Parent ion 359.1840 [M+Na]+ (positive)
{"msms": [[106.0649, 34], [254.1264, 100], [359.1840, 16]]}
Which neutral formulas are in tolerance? C12H25F5N4O (-0.2 ppm), C20H24N4O (-0.7 ppm), C17H33FOS2 (-2.7 ppm), C13H21FN10 (+3.9 ppm); 13 CHNOPSFCl formulas within 5 ppm
Suggest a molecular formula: C20H24N4O
Fragment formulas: 254.1264 C13H17N3NaO+, 106.0649 C7H8N+
Degrees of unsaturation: 11
Annotated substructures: amide, benzene ring, pyridine, imidazole
Propose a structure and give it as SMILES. CCC(CC)C(=O)Nc1nc2ccccc2n1CCc1ccccn1
Instrument: Orbitrap ID-X
Energy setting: NCE 20/30/60 merged
